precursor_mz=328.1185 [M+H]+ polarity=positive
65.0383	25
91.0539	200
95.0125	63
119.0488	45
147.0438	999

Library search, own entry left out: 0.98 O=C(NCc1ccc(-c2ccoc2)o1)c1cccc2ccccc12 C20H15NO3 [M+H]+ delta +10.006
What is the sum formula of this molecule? C18H17NO5
SMILES: COc1ccccc1OCC(=O)NCc1ccc(-c2ccco2)o1
Which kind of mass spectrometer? Orbitrap ID-X
CE: stepped or merged NCE 15/20/60
